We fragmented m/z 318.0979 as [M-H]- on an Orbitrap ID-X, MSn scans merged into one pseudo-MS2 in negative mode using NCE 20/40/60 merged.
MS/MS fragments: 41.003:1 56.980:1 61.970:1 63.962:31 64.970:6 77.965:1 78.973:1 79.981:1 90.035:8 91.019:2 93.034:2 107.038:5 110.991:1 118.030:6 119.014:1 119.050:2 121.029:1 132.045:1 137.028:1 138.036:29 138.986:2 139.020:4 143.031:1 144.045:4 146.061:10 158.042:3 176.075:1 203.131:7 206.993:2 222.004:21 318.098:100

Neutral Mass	319.1054
Precursor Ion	C14H18F2NO3S-
Formula	C14H19F2NO3S
Smiles	O=S(=O)(NC1CCCCCC1)c1ccc(OC(F)F)cc1
